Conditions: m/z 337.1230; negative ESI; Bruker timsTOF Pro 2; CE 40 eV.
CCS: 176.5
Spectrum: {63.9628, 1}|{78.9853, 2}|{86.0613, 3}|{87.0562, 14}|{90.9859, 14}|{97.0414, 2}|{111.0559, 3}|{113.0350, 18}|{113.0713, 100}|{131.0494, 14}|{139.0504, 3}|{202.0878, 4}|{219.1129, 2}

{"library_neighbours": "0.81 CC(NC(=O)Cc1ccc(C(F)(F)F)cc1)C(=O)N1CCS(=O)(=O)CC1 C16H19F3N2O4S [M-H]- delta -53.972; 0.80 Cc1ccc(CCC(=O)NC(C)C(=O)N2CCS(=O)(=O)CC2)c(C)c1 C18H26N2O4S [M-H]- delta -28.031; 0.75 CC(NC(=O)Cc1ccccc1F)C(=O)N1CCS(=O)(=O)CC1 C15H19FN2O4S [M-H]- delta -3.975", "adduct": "[M-H]-", "formula": "C16H22N2O4S", "groups": "amide, sulfone, benzene ring", "smiles": "Cc1ccc(CC(=O)NC(C)C(=O)N2CCS(=O)(=O)CC2)cc1", "name": "N-[1-(1,1-dioxo-1lambda6-thiomorpholin-4-yl)-1-oxopropan-2-yl]-2-(4-methylphenyl)acetamide"}
